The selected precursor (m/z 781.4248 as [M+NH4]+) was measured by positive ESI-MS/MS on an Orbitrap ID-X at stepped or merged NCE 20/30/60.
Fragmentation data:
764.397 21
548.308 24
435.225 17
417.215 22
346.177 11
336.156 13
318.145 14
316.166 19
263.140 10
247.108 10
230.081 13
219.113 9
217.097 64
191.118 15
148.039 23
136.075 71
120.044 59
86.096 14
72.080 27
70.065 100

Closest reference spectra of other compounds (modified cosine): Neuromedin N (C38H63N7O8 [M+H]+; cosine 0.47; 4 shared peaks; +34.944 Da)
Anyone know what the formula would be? C39H53N7O9
Formula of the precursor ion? C39H57N8O9+
Key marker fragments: 136.075 = tyrosine immonium, 86.096 = leucine/isoleucine immonium, 72.080 = valine immonium, 70.065 = pyrrolinium (proline/pyrrolidine immonium)
Anyone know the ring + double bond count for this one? 17
Suggested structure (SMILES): CCC(C)C1NC(=O)C2CCCN2C(=O)C(C(C)C)NC(=O)c2ccccc2NC(=O)C(Cc2ccc(O)cc2)NC(=O)C(C)NC(=O)C(C(C)O)NC1=O
